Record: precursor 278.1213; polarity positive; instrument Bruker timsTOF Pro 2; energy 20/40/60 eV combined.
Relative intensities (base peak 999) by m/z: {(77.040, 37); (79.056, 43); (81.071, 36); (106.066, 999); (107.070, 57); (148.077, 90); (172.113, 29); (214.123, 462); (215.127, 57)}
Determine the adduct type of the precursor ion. [M+H]+. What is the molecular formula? C15H19NO2S. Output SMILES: CS(=O)Cc1ccccc1NC(=O)CC1C=CCC1.
